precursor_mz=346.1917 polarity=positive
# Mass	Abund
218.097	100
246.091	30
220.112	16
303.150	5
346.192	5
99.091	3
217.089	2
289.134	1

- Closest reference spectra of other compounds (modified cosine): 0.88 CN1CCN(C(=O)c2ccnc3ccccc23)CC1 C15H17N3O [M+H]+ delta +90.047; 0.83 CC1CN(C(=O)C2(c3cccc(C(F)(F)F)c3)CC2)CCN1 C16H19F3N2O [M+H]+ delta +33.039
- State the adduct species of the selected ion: [M+H]+
- What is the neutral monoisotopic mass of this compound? 345.1841
- Empirical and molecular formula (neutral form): C22H23N3O
- Proposed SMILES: Cc1cccc(-c2cc(C(=O)N3CCN(C)CC3)c3ccccc3n2)c1
- What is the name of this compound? 2-(3-methylphenyl)-4-[(4-methyl-1-piperazinyl)carbonyl]quinoline
- Instrument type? Orbitrap ID-X
- Which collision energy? NCE 45
